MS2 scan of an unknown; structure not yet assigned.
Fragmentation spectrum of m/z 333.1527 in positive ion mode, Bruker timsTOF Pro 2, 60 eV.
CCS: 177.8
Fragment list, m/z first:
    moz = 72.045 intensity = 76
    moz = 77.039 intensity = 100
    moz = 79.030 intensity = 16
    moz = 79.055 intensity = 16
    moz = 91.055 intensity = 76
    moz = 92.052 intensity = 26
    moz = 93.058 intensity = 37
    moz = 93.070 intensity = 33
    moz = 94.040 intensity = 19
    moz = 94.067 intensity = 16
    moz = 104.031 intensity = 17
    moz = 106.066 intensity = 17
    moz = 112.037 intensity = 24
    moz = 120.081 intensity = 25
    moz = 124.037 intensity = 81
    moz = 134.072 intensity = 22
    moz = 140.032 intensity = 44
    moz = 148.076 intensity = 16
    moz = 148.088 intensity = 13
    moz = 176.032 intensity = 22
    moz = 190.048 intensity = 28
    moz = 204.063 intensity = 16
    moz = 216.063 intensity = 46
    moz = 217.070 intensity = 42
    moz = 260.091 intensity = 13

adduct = [M+H]+
neutral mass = 332.1460
precursor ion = C14H20F3N4O2+
fragments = 217.070 C8H8F3N4+; 140.032 C4H5F3NO+; 124.037 C4H5F3N+; 112.037 C3H5F3N+; 72.045 C3H6NO+
formula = C14H19F3N4O2
rdbe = 6
groups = amide; aniline nitrogen; morpholine; trifluoromethyl
smiles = CN(C)C(=O)c1ccc(N2CC(C(F)(F)F)OC(C)(C)C2)nn1
